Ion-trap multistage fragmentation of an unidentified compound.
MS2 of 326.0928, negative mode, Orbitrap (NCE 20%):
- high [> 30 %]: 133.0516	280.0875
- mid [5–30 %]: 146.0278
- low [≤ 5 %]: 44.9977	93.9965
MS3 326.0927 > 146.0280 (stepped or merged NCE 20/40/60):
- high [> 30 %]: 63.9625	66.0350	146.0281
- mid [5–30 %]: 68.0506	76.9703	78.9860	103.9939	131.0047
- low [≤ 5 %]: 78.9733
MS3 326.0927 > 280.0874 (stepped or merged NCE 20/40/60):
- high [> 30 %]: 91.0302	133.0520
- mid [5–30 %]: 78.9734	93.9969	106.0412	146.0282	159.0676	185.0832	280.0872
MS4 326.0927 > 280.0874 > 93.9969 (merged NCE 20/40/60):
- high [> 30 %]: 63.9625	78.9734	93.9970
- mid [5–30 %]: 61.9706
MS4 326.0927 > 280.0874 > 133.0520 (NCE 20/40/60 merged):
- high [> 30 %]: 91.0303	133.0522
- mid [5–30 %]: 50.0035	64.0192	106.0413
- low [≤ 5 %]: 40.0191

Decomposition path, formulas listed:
C12H16N5O4S- -(C7H8N4O2)-> C5H8NO2S-
C12H16N5O4S- -(CH2O2)-> C11H14N5O2S- -(C10H10N4)-> CH4NO2S-
C12H16N5O4S- -(CH2O2)-> C11H14N5O2S- -(C5H9NO2S)-> C6H5N4-
Question: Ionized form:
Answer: [M+HCOO]-
Question: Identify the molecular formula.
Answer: C11H15N5O2S
Question: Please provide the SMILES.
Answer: CS(=O)(=O)NC1CC(Nc2ncnc3[nH]ccc23)C1
